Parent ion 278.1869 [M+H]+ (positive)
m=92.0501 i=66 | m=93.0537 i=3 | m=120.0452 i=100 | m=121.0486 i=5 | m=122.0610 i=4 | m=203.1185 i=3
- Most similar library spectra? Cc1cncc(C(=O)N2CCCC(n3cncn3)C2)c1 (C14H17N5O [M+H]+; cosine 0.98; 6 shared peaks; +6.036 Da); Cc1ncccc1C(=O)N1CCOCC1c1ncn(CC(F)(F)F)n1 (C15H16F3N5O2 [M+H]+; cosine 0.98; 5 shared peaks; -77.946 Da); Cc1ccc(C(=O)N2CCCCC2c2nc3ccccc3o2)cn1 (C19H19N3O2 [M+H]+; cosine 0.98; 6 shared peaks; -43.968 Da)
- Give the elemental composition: C15H23N3O2
- Functional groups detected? amide, primary amine, pyridine, piperidine
- Annotation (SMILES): Cc1ncccc1C(=O)N1CCC(OCCCN)CC1
- Which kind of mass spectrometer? Bruker timsTOF Pro 2
- Collision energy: 40 eV
- CCS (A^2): 165.7
